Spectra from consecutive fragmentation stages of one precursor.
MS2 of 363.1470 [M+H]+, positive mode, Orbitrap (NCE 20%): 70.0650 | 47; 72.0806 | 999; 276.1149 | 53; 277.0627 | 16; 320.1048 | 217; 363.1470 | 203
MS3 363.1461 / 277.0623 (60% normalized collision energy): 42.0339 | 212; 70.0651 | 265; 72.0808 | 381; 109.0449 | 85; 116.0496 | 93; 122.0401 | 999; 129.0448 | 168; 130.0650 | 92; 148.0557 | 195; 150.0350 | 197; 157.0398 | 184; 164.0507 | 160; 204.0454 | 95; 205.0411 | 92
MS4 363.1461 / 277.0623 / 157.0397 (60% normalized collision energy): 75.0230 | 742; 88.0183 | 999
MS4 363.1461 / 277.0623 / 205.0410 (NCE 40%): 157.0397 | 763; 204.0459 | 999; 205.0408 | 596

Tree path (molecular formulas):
C17H20FN4O4+, minus C4H10N2 gives C13H10FN2O4+, minus C3H4O2 gives C10H6FN2O2+
FORMULA	C17H19FN4O4
CLASS	Quinolines and derivatives / Quinoline carboxylic acids
SMILES	CN1CCN(c2c(F)cc3c(=O)c(C(=O)O)cn4c3c2OCN4C)CC1
NAME	Marbofloxacin
